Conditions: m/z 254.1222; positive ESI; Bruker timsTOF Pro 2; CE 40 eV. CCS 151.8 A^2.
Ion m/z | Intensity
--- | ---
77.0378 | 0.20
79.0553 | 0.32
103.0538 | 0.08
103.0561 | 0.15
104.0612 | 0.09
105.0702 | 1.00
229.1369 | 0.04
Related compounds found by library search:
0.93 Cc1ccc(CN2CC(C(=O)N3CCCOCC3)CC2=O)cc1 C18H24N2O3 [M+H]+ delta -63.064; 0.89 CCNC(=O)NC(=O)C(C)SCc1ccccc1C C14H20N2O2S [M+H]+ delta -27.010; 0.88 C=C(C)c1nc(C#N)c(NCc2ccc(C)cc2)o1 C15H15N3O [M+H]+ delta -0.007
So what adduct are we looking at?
[M+H-H2O]+
Formulas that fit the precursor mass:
C13H19ClFN3 (+1.2 ppm), C10H20ClF2N3O (-3.0 ppm), C13H21NO3S (+4.7 ppm); 17 CHNOPSFCl formulas within 10 ppm
Chemical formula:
C13H21NO3S
Predicted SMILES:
CCC(CCO)NS(=O)(=O)c1cc(C)ccc1C
